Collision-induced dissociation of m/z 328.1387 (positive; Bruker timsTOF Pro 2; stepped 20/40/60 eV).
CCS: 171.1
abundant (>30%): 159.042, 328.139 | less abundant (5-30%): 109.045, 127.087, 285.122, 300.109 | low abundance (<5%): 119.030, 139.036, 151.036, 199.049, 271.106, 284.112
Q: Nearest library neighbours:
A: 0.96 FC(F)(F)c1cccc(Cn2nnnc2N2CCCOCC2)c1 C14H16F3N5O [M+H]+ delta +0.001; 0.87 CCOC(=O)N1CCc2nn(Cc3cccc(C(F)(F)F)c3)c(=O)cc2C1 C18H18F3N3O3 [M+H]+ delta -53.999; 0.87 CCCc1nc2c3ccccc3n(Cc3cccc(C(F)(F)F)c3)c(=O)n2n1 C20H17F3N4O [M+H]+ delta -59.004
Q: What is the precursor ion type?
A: [M+H]+
Q: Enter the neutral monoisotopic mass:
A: 327.1307
Q: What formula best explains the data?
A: C14H16F3N5O
Q: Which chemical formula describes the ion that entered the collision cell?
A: C14H17F3N5O+
Q: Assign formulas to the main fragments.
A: 300.109 C12H13F3N5O+, 284.112 C12H13F3N5+, 159.042 C8H6F3+, 119.030 C8H4F+, 109.045 C7H6F+
Q: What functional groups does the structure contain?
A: benzene ring; trifluoromethyl
Q: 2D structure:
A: FC(F)(F)c1ccc(Cn2nnnc2N2CCCOCC2)cc1
